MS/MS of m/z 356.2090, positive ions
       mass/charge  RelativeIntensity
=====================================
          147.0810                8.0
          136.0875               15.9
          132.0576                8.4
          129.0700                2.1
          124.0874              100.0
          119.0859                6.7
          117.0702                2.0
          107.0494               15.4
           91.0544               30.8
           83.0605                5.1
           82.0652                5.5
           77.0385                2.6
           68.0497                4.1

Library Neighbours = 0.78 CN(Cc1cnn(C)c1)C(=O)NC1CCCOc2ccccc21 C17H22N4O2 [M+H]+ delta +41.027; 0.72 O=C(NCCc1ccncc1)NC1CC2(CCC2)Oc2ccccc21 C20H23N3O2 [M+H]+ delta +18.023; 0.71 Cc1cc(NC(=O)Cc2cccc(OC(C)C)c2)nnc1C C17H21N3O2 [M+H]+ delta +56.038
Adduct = [M+H]+
Formula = C19H25N5O2
Fragments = 136.0875 C7H10N3+, 124.0874 C6H10N3+, 91.0544 C7H7+
Diagnostic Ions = 91.0544 = benzyl/tropylium; 77.0385 = phenyl
Smiles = C1CC1c1nnc(CN(C)C(=O)NC2CCCOc3ccccc32)n1C
Instrument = Bruker timsTOF Pro 2
Collision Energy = 60 eV
Ccs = 189.9
